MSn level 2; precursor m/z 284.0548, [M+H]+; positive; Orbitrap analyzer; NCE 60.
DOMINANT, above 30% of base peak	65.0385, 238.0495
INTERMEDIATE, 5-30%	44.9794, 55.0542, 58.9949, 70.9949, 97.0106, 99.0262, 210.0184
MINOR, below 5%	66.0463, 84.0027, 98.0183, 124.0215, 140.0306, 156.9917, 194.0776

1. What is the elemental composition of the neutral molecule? C13H11F2NO2S
2. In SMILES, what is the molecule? CC(C)(C(=O)O)c1csc(-c2cc(F)ccc2F)n1
